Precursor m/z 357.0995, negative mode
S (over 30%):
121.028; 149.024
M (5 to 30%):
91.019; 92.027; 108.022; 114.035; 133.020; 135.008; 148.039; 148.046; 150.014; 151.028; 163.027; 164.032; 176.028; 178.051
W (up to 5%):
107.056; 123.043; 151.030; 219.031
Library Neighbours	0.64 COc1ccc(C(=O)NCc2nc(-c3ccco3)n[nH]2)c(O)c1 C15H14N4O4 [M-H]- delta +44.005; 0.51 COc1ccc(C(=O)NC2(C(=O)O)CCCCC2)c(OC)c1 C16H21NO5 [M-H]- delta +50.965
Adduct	[M-H]-
Formula	C19H19ClN2O3
Smiles	COc1ccc(C(=O)NCCc2c[nH]c3c(Cl)cccc23)c(OC)c1
Instrument	Bruker timsTOF Pro 2
Collision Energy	60 eV
Ccs	183.9
